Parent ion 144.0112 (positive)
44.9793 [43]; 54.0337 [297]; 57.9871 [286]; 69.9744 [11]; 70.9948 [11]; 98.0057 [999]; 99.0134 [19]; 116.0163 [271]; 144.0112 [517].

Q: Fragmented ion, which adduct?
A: [M+H]+
Q: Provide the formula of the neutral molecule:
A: C5H5NO2S
Q: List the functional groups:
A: carboxylic acid, thiazole
Q: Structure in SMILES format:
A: c1csc(CC(=O)O)n1
Q: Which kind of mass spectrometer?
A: Orbitrap ID-X, MSn scans merged into one pseudo-MS2
Q: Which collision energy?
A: NCE 20/30/40/60 merged
